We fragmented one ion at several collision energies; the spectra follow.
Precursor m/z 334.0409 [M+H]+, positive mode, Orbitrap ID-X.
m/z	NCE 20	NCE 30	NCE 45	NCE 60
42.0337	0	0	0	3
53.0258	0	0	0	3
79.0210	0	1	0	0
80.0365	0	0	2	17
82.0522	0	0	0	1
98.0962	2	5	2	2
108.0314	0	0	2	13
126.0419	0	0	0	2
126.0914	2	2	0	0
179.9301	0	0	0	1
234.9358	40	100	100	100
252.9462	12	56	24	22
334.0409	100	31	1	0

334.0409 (C11H17IN3O+) is most intense at low collision energy but is overtaken by 234.9358 (C5H4IN2O+) at high collision energy.
Determine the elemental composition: C11H16IN3O. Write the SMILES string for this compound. CC1CCCN(C(=O)c2nn(C)cc2I)C1.
